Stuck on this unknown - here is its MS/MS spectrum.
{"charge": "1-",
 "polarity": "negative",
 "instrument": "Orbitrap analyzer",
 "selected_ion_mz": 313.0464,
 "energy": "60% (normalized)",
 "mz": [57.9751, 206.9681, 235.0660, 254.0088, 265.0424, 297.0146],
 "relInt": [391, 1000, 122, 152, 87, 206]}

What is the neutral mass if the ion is [M-H]-? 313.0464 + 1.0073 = 314.0537 Da.
How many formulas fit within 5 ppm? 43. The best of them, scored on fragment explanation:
C16H14N2OS2 -3.4 ppm, 94%
C10H13F3N2O4S -3.6 ppm, 94%
C9H16Cl2N4O4 -3.8 ppm, 69%
C8H16ClFN6S2 -4.3 ppm, 86%
Tied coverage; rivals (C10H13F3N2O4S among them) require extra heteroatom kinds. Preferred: C16H14N2OS2, -3.4 ppm, RDBE 11.
Taking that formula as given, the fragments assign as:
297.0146 C15H9N2OS2-, loss of CH4
265.0424 C15H9N2OS-, loss of methanethiol (CH4S)
206.9681 C8H3N2OS2-, loss of C8H10
Which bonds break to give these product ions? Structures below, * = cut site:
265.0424 *c1nc2ccc(NC(=O)c3ccccc3C)cc2s1
206.9681 *Sc1nc2ccc(NC(*)=O)cc2s1
Final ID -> CSc1nc2ccc(NC(=O)c3ccccc3C)cc2s1 | C16H14N2OS2
